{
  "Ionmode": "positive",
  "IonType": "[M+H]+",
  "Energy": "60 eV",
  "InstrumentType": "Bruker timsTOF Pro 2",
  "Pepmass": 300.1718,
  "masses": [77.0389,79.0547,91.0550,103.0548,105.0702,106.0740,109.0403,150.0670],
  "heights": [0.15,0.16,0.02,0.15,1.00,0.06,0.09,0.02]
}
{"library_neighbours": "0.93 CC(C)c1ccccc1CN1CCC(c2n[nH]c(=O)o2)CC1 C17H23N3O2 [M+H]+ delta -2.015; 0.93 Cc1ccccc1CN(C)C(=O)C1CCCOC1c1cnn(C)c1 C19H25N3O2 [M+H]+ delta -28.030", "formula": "C17H21N3O2", "diagnostic_ions": "91.0550 = benzyl/tropylium; 77.0389 = phenyl", "smiles": "O=C(c1ccnc(OC)n1)N(C)C(C)Cc1ccc(C)cc1"}
